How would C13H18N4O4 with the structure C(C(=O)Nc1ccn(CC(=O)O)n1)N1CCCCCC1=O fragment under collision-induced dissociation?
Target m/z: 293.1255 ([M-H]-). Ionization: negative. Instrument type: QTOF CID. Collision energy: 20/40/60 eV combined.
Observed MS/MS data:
81.0340 (3, C5H5O-), 96.0570 (2, C4H6N3-), 108.0206 (3, C4H2N3O-), 151.0874 (4, C8H11N2O-), 152.0713 (3, C8H10NO2-), 153.0783 (6, C6H9N4O-), 169.0982 (45, C8H13N2O2-), 249.1360 (100, C12H17N4O2-), 293.1263 (22, C13H17N4O4-)
Collision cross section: 165.8
